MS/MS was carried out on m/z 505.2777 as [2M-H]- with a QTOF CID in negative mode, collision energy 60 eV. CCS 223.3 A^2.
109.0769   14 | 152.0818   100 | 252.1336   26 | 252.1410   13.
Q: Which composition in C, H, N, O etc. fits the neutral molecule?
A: C12H19N3O3
Q: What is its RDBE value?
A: 5
Q: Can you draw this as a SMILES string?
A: CC(C)c1cc(C(=O)NCC(C)(C)C(=O)O)n[nH]1
